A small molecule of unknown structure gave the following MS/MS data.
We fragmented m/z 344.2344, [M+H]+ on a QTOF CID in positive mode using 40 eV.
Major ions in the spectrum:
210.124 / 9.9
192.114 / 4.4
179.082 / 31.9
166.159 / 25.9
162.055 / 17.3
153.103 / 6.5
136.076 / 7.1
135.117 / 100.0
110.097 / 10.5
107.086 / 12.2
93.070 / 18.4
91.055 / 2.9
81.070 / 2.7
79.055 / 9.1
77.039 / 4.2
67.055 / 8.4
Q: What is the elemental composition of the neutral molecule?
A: C20H29N3O2
Q: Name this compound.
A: N2-(adamantan-2-yl)-3-ethyl-N2,5-dimethyl-1H-pyrrole-2,4-dicarboxamide
Q: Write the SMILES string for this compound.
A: CCc1c(C(=O)N(C)C2C3CC4CC(C3)CC2C4)[nH]c(C)c1C(N)=O
